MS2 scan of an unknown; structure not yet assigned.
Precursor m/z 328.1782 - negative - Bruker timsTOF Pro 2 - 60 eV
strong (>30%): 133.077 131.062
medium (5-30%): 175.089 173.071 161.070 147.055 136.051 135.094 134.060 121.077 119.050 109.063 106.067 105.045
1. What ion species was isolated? [M-H]-
2. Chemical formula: C17H23N5O2
3. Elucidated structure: CC(=O)Nc1ccc(C)c(NCC(=O)Nc2c(C)nn(C)c2C)c1
